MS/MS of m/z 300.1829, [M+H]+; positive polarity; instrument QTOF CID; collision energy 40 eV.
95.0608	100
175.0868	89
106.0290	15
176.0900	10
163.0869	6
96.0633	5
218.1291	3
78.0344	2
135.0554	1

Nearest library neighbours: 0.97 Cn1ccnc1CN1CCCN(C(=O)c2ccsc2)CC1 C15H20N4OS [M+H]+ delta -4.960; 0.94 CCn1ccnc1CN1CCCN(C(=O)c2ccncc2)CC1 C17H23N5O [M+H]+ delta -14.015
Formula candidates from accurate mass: C13H22FN5O2 (-0.4 ppm), C16H21N5O (+3.4 ppm), C11H27FN3O3P (-6.0 ppm), C13H25N5OS (-7.9 ppm); 15 CHNOPSFCl formulas within 10 ppm
Formula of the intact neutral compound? C16H21N5O
Determine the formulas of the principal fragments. 175.0868 C10H11N2O+; 163.0869 C9H11N2O+; 106.0290 C6H4NO+; 95.0608 C5H7N2+
Structure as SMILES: Cn1ccnc1CN1CCCN(C(=O)c2ccncc2)CC1
